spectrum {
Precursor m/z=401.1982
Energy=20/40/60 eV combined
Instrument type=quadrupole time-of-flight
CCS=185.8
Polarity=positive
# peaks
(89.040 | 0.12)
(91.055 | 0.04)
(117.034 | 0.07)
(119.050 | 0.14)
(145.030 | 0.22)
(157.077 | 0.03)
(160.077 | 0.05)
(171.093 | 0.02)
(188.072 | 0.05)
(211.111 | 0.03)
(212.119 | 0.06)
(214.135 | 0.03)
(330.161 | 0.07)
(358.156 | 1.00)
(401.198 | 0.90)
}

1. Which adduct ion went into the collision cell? [M+H]+
2. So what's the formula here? C24H24N4O2
3. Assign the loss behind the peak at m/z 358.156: C2H5N
4. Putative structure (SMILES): CN1CC(C(=O)N2CCN(c3cncc4ccccc34)CC2)c2ccccc2C1=O
